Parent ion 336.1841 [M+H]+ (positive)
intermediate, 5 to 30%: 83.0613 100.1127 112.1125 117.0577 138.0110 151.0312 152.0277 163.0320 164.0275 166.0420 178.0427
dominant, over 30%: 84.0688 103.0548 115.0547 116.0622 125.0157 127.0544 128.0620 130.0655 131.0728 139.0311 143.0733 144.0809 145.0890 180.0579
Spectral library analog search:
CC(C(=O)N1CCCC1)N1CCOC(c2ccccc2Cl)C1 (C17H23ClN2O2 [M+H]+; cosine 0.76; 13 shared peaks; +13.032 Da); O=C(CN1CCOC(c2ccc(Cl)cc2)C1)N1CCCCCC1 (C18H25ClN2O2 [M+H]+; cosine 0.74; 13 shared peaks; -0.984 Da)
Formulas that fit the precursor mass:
C18H26ClN3O (+1.1 ppm), C16H31ClNO2P (-3.8 ppm), C19H29NS2 (+8.0 ppm); 27 CHNOPSFCl formulas within 10 ppm
Predicted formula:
C18H26ClN3O
Which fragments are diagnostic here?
125.0157 = chlorobenzyl
Structure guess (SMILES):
CC1CCN(C(=O)CN2CCNCC2c2cccc(Cl)c2)CC1
Instrument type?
Bruker timsTOF Pro 2
Energy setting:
60 eV
CCS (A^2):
178.0
